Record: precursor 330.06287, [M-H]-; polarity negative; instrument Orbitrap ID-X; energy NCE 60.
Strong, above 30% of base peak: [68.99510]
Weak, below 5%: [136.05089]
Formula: C14H13ClF3N3O
Fragments: 68.99510 CF3-
Smiles: Cc1c(NC(=O)C(F)(F)F)c(C)nn1Cc1ccccc1Cl
Name: N-[1-(2-chlorobenzyl)-3,5-dimethyl-1H-pyrazol-4-yl]-2,2,2-trifluoroacetamide
